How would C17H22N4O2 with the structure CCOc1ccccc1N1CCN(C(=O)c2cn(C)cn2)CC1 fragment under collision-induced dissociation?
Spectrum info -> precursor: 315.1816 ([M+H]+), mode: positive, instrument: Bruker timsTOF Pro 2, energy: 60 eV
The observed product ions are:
m/z = 81.045 108.056 109.040 120.045
RelativeIntensity = 0.11 0.08 1.00 0.04
ion = [C4H5N2+] [C5H6N3+] [C5H5N2O+] [C7H6NO+]
CCS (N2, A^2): 177.5
